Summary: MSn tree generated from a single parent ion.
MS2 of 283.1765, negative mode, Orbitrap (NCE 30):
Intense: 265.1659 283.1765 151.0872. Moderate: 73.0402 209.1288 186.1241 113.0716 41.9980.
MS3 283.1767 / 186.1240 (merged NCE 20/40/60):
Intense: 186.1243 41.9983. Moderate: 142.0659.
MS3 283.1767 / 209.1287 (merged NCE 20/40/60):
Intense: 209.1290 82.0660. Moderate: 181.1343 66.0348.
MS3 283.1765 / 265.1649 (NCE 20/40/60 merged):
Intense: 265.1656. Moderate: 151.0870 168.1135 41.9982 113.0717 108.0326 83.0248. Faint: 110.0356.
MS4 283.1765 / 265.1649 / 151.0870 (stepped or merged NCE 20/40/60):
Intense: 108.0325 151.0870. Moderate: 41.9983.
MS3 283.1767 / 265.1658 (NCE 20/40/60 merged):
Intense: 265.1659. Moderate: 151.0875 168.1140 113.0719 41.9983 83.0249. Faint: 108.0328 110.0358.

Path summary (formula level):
C13H23N4O3-, minus C5H7NO gives C8H16N3O2-
C13H23N4O3-, minus C2H6N2O gives C11H17N2O2-
C13H23N4O3-, minus H2O gives C13H21N4O2-, minus C5H10N2O gives C8H11N2O-
Q: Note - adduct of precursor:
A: [M-H]-
Q: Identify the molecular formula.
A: C13H24N4O3
Q: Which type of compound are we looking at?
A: Organic acids and derivatives > Carboxylic acids and derivatives > Amino acids, peptides, and analogues
Q: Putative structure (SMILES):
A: CC(C)CC(NC(=O)C1CCCN1)C(=O)NCC(N)=O
Q: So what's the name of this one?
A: Melanostatin
Q: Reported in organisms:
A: Streptomyces clavifer
